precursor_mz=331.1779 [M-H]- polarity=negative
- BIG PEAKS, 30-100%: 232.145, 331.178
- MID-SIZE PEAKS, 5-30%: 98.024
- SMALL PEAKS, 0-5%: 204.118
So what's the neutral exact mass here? 332.1848
What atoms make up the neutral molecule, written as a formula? C17H24N4O3
Single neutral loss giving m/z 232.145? C4H5NO2
Structure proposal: O=C(CCN1C(=O)CCC1=O)Nc1cc(CC2CCCCC2)n[nH]1
Instrument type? Bruker timsTOF Pro 2
Which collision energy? 20 eV
CCS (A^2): 195.3
